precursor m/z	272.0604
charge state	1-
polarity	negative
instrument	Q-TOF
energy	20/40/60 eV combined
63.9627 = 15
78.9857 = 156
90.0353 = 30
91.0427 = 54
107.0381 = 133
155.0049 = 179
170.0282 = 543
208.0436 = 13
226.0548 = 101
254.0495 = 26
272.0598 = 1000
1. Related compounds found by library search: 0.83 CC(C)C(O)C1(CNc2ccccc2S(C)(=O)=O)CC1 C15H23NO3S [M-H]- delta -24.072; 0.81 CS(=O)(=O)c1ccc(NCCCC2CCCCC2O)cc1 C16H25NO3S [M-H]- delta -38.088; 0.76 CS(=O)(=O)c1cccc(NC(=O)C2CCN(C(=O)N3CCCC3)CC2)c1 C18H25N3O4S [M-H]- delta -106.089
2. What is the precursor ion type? [M-H]-
3. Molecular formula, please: C11H15NO5S
4. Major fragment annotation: 226.0548 C10H12NO3S-, 170.0282 C7H8NO2S-, 155.0049 C6H5NO2S-, 91.0427 C6H5N-, 78.9857 CH3O2S-
5. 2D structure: CC(O)(CNc1ccccc1S(C)(=O)=O)C(=O)O
6. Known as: 2-hydroxy-3-[(2-methanesulfonylphenyl)amino]-2-methylpropanoic acid
